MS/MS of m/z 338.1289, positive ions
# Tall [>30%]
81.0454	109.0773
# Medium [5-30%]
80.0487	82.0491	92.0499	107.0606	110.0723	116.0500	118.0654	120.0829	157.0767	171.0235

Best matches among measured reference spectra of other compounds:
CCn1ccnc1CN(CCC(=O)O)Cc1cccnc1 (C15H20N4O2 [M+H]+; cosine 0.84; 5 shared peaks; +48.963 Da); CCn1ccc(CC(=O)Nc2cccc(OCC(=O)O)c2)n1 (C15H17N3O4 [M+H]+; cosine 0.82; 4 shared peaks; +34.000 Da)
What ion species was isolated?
[M+H]+
Formula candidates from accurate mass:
C14H19N5O3S (+2.3 ppm), C12H21F5NO2P (-4.1 ppm), C12H16FN9S (-5.1 ppm), C11H23N5O3S2 (-7.7 ppm); 63 CHNOPSFCl formulas within 10 ppm
What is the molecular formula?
C14H19N5O3S
Tentative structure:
CCn1cc(CN(C)C(=O)c2cc(S(N)(=O)=O)cnc2C)cn1
Instrument:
Bruker timsTOF Pro 2
Collision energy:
60 eV
Collision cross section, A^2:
173.6
